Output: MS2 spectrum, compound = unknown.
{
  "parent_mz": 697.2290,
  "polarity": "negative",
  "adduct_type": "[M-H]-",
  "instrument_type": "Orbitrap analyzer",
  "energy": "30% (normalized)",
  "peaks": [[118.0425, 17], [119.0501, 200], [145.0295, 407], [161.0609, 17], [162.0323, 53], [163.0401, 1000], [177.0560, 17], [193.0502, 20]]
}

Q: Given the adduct [M-H]-, what is the neutral mass? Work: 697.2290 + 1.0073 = 698.2363 Da.
My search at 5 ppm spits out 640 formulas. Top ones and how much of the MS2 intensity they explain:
C39H38O12 -0.1 ppm, 100%
C24H42N8O12S2 -0.1 ppm, 100%
C35H34F4N4O7 -0.1 ppm, 100%
C31H39F5O12 +0.2 ppm, 100%
Tie-break: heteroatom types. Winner C39H38O12 (-0.1 ppm, RDBE 21); runner-up C31H39F5O12 needs more element kinds.
Fragment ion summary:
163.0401 C9H7O3-, loss of C30H30O9; coumarate
162.0323 C9H6O3-, loss of C30H31O9
145.0295 C9H5O2-, loss of C30H32O10
119.0501 C8H7O-, loss of C31H30O11
The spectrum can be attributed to Dadahol A, C39H38O12, COc1cc(C(O)C(COC(=O)C=Cc2ccc(O)cc2)Oc2c(OC)cc(C=CCOC(=O)C=Cc3ccc(O)cc3)cc2OC)ccc1O.
